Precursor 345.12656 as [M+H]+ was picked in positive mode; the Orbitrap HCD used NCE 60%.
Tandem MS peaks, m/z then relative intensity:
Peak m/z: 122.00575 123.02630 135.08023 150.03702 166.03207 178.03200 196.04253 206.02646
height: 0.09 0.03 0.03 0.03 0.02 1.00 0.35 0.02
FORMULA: C18H20N2O3S
SMILES: Cc1cc(C)cc(OCC(=O)Nc2sc3c(c2C(N)=O)CCC3)c1
